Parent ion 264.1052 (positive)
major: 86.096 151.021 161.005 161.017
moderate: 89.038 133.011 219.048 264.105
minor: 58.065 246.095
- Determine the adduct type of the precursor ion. [M+H]+
- Calculate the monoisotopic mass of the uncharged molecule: 263.0980
- Proposed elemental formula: C14H17NO2S
- Label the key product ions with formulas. 161.005 C9H5OS+, 133.011 C8H5S+, 86.096 C5H12N+
- Give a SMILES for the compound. CCN(CC(C)O)C(=O)c1ccc2sccc2c1
- MS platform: Orbitrap ID-X
- Collision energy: stepped or merged NCE 15/20/30/60
